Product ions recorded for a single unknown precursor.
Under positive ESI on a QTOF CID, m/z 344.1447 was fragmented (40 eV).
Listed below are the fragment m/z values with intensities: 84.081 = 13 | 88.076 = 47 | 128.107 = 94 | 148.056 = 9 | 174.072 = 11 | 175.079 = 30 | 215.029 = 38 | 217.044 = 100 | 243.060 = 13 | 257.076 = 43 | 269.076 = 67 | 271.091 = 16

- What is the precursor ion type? [M+H]+
- Which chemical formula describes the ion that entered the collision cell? C15H23FN3O3S+
- Mass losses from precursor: C4H9NO (morpholine) to 257.076
- Any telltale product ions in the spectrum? 84.081 = tetrahydropyridinium (piperidine type)
- Formula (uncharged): C15H22FN3O3S
- Determine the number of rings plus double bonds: 6
- Key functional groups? tertiary amine; aniline nitrogen; sulfonamide; benzene ring; piperidine; morpholine; aryl fluoride
- Propose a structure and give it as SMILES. CNS(=O)(=O)c1ccc(N2CCC3OCCN(C)C3C2)c(F)c1
